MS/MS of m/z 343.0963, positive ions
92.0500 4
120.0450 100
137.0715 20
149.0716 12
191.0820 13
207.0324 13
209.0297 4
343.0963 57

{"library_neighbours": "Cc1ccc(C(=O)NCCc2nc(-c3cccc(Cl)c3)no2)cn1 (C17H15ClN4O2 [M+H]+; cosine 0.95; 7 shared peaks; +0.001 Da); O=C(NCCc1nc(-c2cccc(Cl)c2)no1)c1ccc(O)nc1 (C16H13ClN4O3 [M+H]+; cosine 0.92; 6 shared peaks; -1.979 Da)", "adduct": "[M+H]+", "formula": "C17H15ClN4O2", "smiles": "Cc1ccc(C(=O)NCCc2nc(-c3ccc(Cl)cc3)no2)cn1", "instrument": "Bruker timsTOF Pro 2", "collision_energy": "20 eV", "ccs": "180.1"}
